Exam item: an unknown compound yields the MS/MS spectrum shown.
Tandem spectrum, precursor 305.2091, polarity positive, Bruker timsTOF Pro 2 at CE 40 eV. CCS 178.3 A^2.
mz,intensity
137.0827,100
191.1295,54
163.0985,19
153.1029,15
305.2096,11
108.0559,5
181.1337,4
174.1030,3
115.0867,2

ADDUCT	[M+H]+
FORMULA	C15H24N6O
SMILES	CCN1CCN(C2CCN(c3cc(C)nc(N)n3)CC2)C1=O
NAME	1-[1-(2-amino-6-methylpyrimidin-4-yl)piperidin-4-yl]-3-ethylimidazolidin-2-one
